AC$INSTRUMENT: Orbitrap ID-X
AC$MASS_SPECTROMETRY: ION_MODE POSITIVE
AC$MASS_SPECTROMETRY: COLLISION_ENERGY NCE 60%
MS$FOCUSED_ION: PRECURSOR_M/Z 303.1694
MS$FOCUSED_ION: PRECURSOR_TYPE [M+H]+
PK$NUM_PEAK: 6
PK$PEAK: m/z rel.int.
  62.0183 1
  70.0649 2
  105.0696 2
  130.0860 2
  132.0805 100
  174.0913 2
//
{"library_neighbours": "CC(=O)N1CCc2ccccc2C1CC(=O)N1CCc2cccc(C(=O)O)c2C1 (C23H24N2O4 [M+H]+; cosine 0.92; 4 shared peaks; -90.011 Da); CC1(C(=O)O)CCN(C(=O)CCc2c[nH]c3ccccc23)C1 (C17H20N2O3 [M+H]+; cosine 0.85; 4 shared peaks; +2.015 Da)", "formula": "C17H22N2O3", "fragments": "132.0805 C9H10N+", "smiles": "CC(=O)N1CCc2ccccc2C1CC(=O)N1CC(C)(O)C1"}
